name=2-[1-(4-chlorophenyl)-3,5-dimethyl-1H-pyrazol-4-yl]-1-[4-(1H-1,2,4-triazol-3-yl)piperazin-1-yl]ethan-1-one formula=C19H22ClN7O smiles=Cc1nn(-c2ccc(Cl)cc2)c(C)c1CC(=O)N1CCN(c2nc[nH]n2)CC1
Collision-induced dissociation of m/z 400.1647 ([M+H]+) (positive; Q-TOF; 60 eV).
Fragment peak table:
m/z	relative abundance	annotation
219.0689	1000	C12H12ClN2+
143.0732	492
178.0421	465
111.0668	312	C4H7N4+
115.0544	168
183.0916	156	C12H11N2+
179.0413	123
142.0657	122
177.0293	119
152.0262	118
154.1087	117	C6H12N5+
162.0108	101
184.0991	80	C12H12N2+
167.0370	62
Ion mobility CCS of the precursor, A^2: 206.5
